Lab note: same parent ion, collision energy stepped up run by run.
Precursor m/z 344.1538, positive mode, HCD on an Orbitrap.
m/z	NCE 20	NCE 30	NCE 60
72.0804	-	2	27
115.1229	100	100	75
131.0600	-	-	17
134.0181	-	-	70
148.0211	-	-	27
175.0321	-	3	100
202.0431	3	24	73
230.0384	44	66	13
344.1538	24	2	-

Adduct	[M+H]+
Formula	C17H21N5OS
Smiles	CCN1CCN(C(c2ccccc2)c2sc3ncnn3c2O)CC1
